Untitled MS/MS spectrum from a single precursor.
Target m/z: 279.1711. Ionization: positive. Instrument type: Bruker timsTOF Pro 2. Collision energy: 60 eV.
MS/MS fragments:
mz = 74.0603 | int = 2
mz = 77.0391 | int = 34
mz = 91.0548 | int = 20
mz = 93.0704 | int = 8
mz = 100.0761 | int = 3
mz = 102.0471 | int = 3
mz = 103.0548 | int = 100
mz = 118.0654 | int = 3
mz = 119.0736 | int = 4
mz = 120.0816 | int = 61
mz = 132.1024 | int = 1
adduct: [M+H]+
formula: C15H22N2O3
smiles: COCC1CN(C(=O)C(N)Cc2ccccc2)CCO1
